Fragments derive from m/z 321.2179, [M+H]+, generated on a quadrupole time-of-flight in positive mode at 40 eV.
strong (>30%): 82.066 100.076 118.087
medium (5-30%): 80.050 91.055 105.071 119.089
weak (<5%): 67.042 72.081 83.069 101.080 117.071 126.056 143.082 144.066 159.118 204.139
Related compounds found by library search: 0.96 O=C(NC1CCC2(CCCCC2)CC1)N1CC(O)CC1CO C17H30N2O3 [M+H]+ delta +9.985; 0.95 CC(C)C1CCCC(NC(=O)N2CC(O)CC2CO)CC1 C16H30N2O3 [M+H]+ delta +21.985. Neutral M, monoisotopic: 320.2100. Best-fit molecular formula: C18H28N2O3. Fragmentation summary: 118.087 C5H12NO2+, 100.076 C5H10NO+, 82.066 C5H8N+. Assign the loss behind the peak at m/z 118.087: C13H17NO. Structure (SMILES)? CC(C)C(CNC(=O)N1CC(O)CC1CO)Cc1ccccc1.
